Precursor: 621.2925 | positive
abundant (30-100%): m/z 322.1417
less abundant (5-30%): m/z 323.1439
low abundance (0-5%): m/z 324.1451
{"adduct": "[2M+Na]+", "neutral_mass": "299.1521", "formula": "C18H21NO3", "fragments": "322.1417 C18H21NNaO3+", "instrument": "Bruker timsTOF Pro 2", "collision_energy": "40 eV", "ccs": "241.8"}
